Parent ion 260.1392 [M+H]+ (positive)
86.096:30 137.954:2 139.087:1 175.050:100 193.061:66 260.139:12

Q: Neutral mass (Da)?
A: 259.1321
Q: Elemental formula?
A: C14H17N3O2
Q: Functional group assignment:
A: amide; methoxy; benzene ring; piperidine; pyrazole
Q: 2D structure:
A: COc1cccc2c(C(=O)N3CCCCC3)n[nH]c12
Q: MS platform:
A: Orbitrap ID-X
Q: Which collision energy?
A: 30% (normalized)
